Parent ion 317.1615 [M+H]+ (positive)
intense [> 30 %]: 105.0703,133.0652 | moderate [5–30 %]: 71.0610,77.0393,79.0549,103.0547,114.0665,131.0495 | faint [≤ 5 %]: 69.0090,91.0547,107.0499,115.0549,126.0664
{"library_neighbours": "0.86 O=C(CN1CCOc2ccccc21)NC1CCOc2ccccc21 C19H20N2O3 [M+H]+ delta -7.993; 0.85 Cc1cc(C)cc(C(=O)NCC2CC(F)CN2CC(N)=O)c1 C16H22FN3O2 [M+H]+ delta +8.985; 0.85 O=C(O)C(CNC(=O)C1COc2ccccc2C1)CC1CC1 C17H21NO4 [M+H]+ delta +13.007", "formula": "C16H20N4O3", "groups": "amide, benzene ring", "smiles": "CN(C)c1noc(CNC(=O)CC2CCOc3ccccc32)n1", "instrument": "Bruker timsTOF Pro 2", "collision_energy": "60 eV", "ccs": "165.6"}
